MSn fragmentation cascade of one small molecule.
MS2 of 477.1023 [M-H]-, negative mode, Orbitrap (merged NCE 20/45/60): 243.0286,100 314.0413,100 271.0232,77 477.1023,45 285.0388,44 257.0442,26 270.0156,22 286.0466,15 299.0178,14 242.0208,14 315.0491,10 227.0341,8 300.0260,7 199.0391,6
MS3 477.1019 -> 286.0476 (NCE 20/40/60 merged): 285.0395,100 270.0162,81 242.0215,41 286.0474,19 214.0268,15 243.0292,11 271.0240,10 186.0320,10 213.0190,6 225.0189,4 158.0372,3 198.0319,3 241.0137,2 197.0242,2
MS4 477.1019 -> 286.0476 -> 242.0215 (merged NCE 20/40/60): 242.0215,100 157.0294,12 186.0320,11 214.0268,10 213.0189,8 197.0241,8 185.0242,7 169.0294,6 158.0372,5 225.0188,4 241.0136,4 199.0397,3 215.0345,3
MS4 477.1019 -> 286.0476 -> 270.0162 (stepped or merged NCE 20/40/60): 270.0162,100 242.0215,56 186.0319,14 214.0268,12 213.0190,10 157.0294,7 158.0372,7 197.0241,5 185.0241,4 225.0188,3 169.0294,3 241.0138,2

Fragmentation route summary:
C22H21O12- -(C7H11O6)-> C15H10O6- -(C2H4O)-> C13H6O5-
C22H21O12- -(C7H11O6)-> C15H10O6- -(CH4)-> C14H6O6-
Which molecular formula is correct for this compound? C22H22O12
Natural-product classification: Shikimates and Phenylpropanoids > Flavonoids > Flavonols
Compound: Isorhamnetin 3-galactoside
In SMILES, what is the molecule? COc1cc(-c2oc3cc(O)cc(O)c3c(=O)c2OC2OC(CO)C(O)C(O)C2O)ccc1O
